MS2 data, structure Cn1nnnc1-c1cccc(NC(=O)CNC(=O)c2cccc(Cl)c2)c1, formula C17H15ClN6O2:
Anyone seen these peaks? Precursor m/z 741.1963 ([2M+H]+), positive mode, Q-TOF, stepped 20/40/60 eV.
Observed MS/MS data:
133.076 11
138.995 36
168.022 16
176.094 97
196.016 13
371.102 100
CCS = 258.8
